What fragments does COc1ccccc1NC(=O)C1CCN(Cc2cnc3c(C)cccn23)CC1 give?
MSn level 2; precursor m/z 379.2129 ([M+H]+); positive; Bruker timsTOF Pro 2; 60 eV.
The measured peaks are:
Abundant (> 30 %): m/z 133.0767	145.0765
Less abundant (5–30 %): m/z 92.0498	94.0657	96.0814	204.1026
Low abundance (≤ 5 %): m/z 81.0571	121.0527	122.0602	134.0607	135.0320	136.0760	143.0609	160.0761	162.0555	218.1176	247.1449
